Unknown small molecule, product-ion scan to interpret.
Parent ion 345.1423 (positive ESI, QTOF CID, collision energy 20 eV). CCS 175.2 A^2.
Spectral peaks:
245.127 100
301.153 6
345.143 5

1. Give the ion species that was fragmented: [M+H]+
2. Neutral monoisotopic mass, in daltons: 344.1348
3. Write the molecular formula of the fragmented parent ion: C16H20F3N2O3+
4. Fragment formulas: 301.153 C15H20F3N2O+; 245.127 C12H16F3N2+
5. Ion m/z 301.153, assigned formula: C15H20F3N2O+
6. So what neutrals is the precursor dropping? CO2 (carbon dioxide) to 301.153
7. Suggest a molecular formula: C16H19F3N2O3
8. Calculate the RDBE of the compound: 7
9. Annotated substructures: carboxylic acid, amide, tertiary amine, benzene ring, piperazine, trifluoromethyl
10. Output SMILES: CC(C(=O)O)C(=O)N1CCN(Cc2ccc(C(F)(F)F)cc2)CC1
